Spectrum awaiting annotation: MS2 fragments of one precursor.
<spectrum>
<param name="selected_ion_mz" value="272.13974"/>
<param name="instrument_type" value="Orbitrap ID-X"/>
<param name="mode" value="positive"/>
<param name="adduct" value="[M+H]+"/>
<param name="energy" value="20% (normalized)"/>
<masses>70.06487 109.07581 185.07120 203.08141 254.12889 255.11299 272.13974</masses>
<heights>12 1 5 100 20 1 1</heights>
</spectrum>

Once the [M+H]+ adduct is accounted for, M = 272.13974 - 1.0073 = 271.1325 Da.
A 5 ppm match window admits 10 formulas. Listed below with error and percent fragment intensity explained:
C7H19ClFN7O +0.4 ppm, 99%
C15H17N3O2 +1.4 ppm, 100%
C7H21N5O4S +3.8 ppm, 99%
Result: C15H17N3O2 explains the most MS/MS signal at +1.4 ppm, RDBE 9.
Interpreting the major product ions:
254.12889 C15H16N3O+, loss of water (H2O)
185.07120 C11H9N2O+, loss of C4H9NO
70.06487 C4H8N+, loss of C11H10N2O2
Cleaved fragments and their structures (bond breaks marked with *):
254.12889 *CC1(NC(=O)c2cc(-c3ccc(C)cc3)n[nH]2)CC1
185.07120 *C(=O)c1cc(-c2ccc(C)cc2)n[nH]1
70.06487 *CC1(N*)CC1
Formula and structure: C15H17N3O2; Cc1ccc(-c2cc(C(=O)NC3(CO)CC3)[nH]n2)cc1
